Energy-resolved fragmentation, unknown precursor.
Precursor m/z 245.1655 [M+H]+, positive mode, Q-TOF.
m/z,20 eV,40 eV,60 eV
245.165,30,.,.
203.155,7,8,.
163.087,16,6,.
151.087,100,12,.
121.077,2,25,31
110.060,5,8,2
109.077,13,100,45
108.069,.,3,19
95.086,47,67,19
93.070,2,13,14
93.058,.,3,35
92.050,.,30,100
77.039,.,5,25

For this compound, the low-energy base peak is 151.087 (C8H11N2O+) and the high-energy base peak is 92.050 (C6H6N+).
Q: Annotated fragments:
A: 163.087 C9H11N2O+; 151.087 C8H11N2O+; 121.077 C7H9N2+; 109.077 C6H9N2+; 108.069 C6H8N2+; 95.086 C7H11+; 93.070 C7H9+; 93.058 C6H7N+
Q: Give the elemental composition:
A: C15H20N2O
Q: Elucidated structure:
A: CC(=O)Nc1cccc(NC2CCCC3CC32)c1
Q: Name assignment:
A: N-(3-{[(1R,6S)-bicyclo[4.1.0]heptan-2-yl]amino}phenyl)acetamide
